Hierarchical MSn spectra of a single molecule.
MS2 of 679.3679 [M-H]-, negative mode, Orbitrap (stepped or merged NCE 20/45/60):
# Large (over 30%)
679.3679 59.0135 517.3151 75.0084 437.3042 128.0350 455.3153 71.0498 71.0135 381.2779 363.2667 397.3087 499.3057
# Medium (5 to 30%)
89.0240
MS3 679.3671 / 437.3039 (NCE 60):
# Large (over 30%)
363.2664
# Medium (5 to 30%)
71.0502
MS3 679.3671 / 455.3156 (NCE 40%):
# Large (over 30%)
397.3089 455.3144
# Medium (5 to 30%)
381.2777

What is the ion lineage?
C36H55O12-, minus C7H14O9 gives C29H41O3-
C36H55O12-, minus C7H12O8 gives C29H43O4-
MolecularFormula: C36H56O12. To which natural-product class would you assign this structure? Terpenoids / Triterpenoids / Ursane and Taraxastane triterpenoids. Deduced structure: CC1CCC2(C(=O)OC3OC(CO)C(O)C(O)C3O)CCC3(C)C(=CCC4C5(C)CC(O)C(O)C(C)(C(=O)O)C5CCC43C)C2C1(C)O. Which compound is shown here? Suavissimoside R1. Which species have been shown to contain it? Rubus rigidus, Rubus ellipticus and 2 more.
